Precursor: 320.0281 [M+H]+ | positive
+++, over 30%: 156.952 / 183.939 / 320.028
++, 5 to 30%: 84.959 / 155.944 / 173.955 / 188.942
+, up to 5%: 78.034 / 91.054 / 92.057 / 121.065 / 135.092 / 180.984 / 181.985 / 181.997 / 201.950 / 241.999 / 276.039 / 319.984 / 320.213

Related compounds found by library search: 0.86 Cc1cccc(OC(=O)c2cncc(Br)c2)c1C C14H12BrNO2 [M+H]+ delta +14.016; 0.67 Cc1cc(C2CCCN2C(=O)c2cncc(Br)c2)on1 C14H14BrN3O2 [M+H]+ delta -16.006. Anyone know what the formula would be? C15H14BrNO2. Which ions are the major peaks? 183.939 C6H3BrNO+, 173.955 C5H5BrNO+, 156.952 C5H4BrN+. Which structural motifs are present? ester; benzene ring; pyridine; aryl bromide. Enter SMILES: CCc1ccc(C)c(OC(=O)c2cncc(Br)c2)c1. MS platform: Orbitrap ID-X. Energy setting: stepped or merged NCE 20/45/60.
